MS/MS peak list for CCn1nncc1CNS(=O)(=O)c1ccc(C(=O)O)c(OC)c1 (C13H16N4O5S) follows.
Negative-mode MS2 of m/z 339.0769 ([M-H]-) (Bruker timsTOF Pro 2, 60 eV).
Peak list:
strong (>30%): 75.023 [C6H3-] 107.037 [C4H3N4-] 109.029 [C6H5O2-] 123.045 [C7H7O2-]
medium (5-30%): 75.027 89.025 92.026 [C4H2N3-] 93.034 [C6H5O-] 103.039 108.022 131.033 131.038 152.014 167.036 171.013 [C7H7O3S-] 221.003
